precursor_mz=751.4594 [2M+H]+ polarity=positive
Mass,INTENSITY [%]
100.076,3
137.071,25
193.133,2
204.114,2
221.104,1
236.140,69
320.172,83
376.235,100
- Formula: C19H29N5O3
- Suggested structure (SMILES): COC1CC(c2nnc(C)o2)N(C(=O)c2cc(C(C)C)n(C(C)(C)C)n2)C1
- Instrument: Bruker timsTOF Pro 2
- Which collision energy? 20/40/60 eV combined
- CCS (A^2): 268.3
